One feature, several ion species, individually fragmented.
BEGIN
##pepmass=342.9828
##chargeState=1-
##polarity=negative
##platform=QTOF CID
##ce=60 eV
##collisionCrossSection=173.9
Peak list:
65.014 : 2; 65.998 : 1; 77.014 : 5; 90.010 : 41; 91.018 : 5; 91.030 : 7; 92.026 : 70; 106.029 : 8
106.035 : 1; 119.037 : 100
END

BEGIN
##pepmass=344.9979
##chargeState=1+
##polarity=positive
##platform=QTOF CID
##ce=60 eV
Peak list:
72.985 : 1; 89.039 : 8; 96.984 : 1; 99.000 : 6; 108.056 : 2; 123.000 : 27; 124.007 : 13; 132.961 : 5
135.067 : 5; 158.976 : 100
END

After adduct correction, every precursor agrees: 343.9901 from 342.9828 as [M-H]-; 343.9906 from 344.9979 as [M+H]+.
Molecular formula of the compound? C12H10Cl2N4O2S
Peak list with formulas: from the [M+H]+ precursor, 158.976 C7H5Cl2+, 124.007 C7H5Cl+, 123.000 C7H4Cl+, 89.039 C7H5+
SMILES: Cn1cc(C#N)c(NS(=O)(=O)Cc2ccc(Cl)cc2Cl)n1
